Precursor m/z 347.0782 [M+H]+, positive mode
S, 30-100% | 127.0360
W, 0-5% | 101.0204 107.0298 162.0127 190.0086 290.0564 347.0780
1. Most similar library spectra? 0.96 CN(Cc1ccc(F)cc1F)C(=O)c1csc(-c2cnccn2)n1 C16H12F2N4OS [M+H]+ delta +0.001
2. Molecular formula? C16H12F2N4OS
3. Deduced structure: n1c(C(=O)N(C)Cc2ccc(F)c(F)c2)csc1-c1cnccn1
4. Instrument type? Bruker timsTOF Pro 2
5. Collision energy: stepped 20/40/60 eV
6. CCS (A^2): 177.5
